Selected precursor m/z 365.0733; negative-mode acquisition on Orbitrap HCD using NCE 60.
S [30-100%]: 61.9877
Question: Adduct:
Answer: [M+Cl]-
Question: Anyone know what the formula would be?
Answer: C17H18N2O3S
